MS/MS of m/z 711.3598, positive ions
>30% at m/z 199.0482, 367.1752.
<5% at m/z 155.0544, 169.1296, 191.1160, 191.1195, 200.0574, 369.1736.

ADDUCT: [2M+Na]+
FORMULA: C18H24N4O3
PRECURSOR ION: C36H48N8NaO6+
FRAGMENTS: 367.1752 C18H24N4NaO3+, 199.0482 C9H8N2NaO2+, 191.1160 C9H16N2NaO+
SMILES: CCNC(=O)NC1CCC(OC(=O)c2cn3ccc(C)cc3n2)CC1
INSTRUMENT: Bruker timsTOF Pro 2
COLLISION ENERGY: 40 eV
CCS: 273.1
